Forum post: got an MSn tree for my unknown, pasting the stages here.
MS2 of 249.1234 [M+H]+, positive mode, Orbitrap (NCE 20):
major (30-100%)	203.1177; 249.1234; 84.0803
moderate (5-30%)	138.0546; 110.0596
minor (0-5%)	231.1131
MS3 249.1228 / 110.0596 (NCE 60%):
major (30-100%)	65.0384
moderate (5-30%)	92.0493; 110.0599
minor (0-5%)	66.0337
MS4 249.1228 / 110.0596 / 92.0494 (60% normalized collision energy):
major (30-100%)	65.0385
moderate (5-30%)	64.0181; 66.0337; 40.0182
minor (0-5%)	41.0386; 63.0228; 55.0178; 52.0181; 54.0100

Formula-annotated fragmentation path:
C13H17N2O3+, minus C7H9NO2 gives C6H8NO+, minus H2O gives C6H6N+
Elemental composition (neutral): C13H16N2O3. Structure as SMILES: Cc1cccc(C(=O)N2CCCCC2C(=O)O)n1. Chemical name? 1-(6-methylpyridine-2-carbonyl)piperidine-2-carboxylic acid.
